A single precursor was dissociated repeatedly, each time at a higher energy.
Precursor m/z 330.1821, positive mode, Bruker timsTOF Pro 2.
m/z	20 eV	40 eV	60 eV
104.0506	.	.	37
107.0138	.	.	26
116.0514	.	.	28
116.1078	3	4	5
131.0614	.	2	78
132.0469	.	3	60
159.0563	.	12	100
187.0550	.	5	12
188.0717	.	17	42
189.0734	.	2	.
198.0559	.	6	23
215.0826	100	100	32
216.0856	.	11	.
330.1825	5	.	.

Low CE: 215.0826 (C12H11N2O2+) most intense. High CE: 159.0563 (C9H7N2O+) most intense.
1. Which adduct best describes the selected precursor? [M+H]+
2. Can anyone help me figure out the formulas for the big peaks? 215.0826 C12H11N2O2+, 198.0559 C12H8NO2+, 159.0563 C9H7N2O+, 131.0614 C8H7N2+, 107.0138 C6H3O2+
3. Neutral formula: C18H23N3O3
4. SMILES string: O1CCOc2cc(-c3n[nH]cc3CN3CCCOC(C)C3)ccc21
